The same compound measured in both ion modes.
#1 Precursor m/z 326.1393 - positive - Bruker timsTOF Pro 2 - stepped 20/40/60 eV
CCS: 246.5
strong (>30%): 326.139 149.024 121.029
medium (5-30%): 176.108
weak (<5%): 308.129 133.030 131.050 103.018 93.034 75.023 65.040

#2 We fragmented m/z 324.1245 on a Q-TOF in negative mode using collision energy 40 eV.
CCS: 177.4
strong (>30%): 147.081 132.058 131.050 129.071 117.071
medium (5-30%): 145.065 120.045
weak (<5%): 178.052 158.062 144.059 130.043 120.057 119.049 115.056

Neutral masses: 325.1320 from 326.1393 as [M+H]+; 325.1318 from 324.1245 as [M-H]-.
Formula	C19H19NO4
Fragments	from the [M-H]- precursor, 147.081 C10H11O-, 132.058 C9H8O-, 131.050 C9H7O-, 129.071 C10H9-, 117.071 C9H9-
Smiles	COc1cccc2c1CCN(C(=O)c1cccc(C(=O)O)c1)CC2
